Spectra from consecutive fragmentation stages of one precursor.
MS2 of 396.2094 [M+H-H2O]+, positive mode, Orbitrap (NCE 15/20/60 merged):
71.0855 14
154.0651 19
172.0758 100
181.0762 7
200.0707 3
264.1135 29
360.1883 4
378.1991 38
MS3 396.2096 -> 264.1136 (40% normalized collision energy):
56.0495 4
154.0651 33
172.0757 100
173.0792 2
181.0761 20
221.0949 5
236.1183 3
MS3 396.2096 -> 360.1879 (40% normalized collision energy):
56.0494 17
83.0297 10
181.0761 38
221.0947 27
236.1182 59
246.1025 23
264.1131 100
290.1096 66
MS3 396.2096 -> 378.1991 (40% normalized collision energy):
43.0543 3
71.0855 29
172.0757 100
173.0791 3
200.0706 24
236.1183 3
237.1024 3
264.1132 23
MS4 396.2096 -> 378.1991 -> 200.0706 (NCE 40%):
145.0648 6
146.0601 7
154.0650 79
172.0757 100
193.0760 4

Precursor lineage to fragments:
C21H27BN3O4+ -(C5H13BO3)-> C16H14N3O+
C21H27BN3O4+ -(H4O2)-> C21H23BN3O2+
C21H27BN3O4+ -(H2O)-> C21H25BN3O3+
What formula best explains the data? C21H28BN3O5. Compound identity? Delanzomib. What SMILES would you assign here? CC(C)CC(NC(=O)C(NC(=O)c1cccc(-c2ccccc2)n1)C(C)O)B(O)O.
